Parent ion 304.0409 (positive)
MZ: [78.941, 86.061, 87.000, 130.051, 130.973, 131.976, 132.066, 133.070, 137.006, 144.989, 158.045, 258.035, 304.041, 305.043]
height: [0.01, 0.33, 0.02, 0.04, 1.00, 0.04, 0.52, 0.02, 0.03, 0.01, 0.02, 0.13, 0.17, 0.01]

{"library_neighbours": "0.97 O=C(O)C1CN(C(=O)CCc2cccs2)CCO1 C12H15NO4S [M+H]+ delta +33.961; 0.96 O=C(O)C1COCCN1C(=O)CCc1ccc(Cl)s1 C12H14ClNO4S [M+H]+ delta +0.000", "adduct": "[M+H]+", "formula": "C12H14ClNO4S", "rdbe": "6", "name": "4-[3-(5-chlorothiophen-2-yl)propanoyl]morpholine-2-carboxylic acid", "smiles": "O=C(O)C1CN(C(=O)CCc2ccc(Cl)s2)CCO1", "instrument": "Bruker timsTOF Pro 2", "collision_energy": "stepped 20/40/60 eV", "ccs": "159.7"}
